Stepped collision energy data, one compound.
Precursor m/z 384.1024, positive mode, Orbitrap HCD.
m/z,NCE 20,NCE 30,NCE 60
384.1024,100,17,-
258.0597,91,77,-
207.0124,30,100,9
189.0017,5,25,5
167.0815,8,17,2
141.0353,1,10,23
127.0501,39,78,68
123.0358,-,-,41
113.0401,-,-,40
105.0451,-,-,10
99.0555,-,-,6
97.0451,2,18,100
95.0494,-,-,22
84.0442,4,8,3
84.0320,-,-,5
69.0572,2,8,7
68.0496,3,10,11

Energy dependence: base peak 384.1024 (C16H19FN3O5S+) at low CE -> 97.0451 (C6H6F+) at high CE.
1. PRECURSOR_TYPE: [M+H]+
2. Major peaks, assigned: 258.0597 C11H13FNO3S+; 189.0017 C7H6FO3S+; 167.0815 C8H11N2O2+; 127.0501 C5H7N2O2+; 113.0401 C6H6FO+; 97.0451 C6H6F+; 68.0496 C4H6N+
3. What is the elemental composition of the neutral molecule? C16H18FN3O5S
4. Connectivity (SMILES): N1(S(=O)(=O)c2cc(F)ccc2OC)CCC(Oc2cncc(OC)n2)C1
